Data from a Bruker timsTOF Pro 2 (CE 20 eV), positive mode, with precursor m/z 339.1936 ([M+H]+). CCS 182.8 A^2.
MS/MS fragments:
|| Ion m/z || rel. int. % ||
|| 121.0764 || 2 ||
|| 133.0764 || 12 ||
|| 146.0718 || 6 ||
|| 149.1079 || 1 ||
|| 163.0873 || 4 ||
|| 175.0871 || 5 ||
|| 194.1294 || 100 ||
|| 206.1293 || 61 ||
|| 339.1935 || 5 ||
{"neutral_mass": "338.1855", "precursor_ion": "C18H23N6O+", "fragments": "206.1293 C11H16N3O+; 194.1294 C10H16N3O+; 175.0871 C10H11N2O+; 163.0873 C9H11N2O+; 146.0718 C8H8N3+; 133.0764 C8H9N2+", "formula": "C18H22N6O", "rdbe": "11", "groups": "lactam; aniline nitrogen; nitrile; pyridine; pyrazole", "smiles": "Cc1ccnc(NCC2CCC(=O)N(C)C2c2cnn(C)c2)c1C#N"}
